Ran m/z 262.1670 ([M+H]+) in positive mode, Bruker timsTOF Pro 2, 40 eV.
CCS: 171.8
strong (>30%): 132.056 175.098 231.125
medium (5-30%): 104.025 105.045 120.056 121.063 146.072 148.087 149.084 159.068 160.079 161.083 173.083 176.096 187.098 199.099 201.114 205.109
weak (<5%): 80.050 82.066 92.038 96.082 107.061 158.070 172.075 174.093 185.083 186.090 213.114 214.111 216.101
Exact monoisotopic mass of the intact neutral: 261.1590
What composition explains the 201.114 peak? C11H13N4+
Q: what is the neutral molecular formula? C13H19N5O
rdbe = 7
Which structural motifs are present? alcohol, tertiary amine, aniline nitrogen, nitrile, piperazine, pyrimidine
Any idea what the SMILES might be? CCc1nc(C#N)cc(N2CCN(C)CC2CO)n1
Proper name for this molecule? 2-ethyl-6-[2-(hydroxymethyl)-4-methylpiperazin-1-yl]pyrimidine-4-carbonitrile
